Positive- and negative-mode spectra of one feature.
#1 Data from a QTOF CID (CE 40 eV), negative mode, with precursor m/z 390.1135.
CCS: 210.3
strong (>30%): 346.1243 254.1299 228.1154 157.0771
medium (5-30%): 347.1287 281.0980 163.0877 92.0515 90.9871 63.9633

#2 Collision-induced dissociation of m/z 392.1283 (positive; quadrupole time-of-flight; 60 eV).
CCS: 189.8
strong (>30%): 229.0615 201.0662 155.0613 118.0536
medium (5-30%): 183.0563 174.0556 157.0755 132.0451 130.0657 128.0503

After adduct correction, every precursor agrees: 391.1208 from 390.1135 as [M-H]-, 391.1210 from 392.1283 as [M+H]+.
Question: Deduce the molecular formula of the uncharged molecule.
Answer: C18H21N3O5S
Question: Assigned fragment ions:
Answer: from the [M+H]+ precursor, 229.0615 C12H9N2O3+, 201.0662 C11H9N2O2+, 155.0613 C10H7N2+, 130.0657 C9H8N+, 128.0503 C9H6N+
Question: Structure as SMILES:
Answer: C1CC(N(CC)C(=O)c2ccc(-n3ncc(C(=O)O)c3C)cc2)CS1(=O)=O
Question: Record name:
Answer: 1-{4-[(1,1-dioxo-1lambda6-thiolan-3-yl)(ethyl)carbamoyl]phenyl}-5-methyl-1H-pyrazole-4-carboxylic acid
